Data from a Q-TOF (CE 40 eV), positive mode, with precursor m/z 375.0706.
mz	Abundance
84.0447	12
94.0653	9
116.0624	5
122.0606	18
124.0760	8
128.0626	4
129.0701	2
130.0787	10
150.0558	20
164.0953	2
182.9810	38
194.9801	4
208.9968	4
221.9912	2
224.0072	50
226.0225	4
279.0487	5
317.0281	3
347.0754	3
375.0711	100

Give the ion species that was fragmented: [M+H]+
Neutral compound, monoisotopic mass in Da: 374.0630
For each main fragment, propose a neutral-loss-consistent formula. 224.0072 C10H11BrN+; 182.9810 C8H8Br+; 150.0558 C8H8NO2+
Label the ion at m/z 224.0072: C10H11BrN+
The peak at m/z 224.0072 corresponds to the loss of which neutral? C8H9NO2
Assigned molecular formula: C18H19BrN2O2
Q: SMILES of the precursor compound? Cc1nc(C2CC2)oc1C(=O)N1CCCc2c(Br)cccc2C1
